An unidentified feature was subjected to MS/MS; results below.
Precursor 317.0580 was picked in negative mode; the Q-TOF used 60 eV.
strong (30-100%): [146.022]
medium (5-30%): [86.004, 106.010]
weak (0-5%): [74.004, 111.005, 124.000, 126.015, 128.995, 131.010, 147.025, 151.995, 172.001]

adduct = [M-H]-
precursor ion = C13H12F3N2O2S-
fragments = 172.001 C7HF3NO-, 146.022 C6H3F3N-, 106.010 C6HFN-
formula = C13H13F3N2O2S
rdbe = 7
groups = amide, thioether, benzene ring, aryl fluoride
smiles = CC1CN(C(=O)C(=O)Nc2cc(F)c(F)c(F)c2)CCS1
